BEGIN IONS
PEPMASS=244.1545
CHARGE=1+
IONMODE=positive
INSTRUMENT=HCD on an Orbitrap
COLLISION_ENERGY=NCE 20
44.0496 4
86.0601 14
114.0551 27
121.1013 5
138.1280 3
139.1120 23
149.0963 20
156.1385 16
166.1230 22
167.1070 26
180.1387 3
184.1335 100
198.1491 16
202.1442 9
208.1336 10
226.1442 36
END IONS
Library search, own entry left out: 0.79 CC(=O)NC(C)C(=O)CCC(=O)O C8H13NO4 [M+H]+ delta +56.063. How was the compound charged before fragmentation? [M+H]+. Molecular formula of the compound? C12H21NO4. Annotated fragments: 226.1442 C12H20NO3+, 184.1335 C10H18NO2+, 167.1070 C10H15O2+, 166.1230 C10H16NO+, 156.1385 C9H18NO+, 149.0963 C10H13O+, 139.1120 C9H15O+, 114.0551 C5H8NO2+. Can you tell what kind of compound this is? Fatty Acyls / Fatty acids and conjugates. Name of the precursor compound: 8-acetamido-2-methyl-7-oxononanoic acid. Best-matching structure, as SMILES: CC(=O)NC(C)C(=O)CCCCC(C)C(=O)O.
